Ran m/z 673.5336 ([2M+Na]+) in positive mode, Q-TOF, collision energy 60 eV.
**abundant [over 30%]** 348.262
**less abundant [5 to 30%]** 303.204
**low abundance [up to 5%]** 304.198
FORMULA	C18H35N3O2
FRAGMENTS	348.262 C18H35N3NaO2+; 303.204 C16H28N2NaO2+
SMILES	CN(C)CC1(O)CCCN(C2CCCN(CC(C)(C)C)C2=O)C1
NAME	3-[(dimethylamino)methyl]-1'-(2,2-dimethylpropyl)-3-hydroxy-[1,3'-bipiperidin]-2'-one
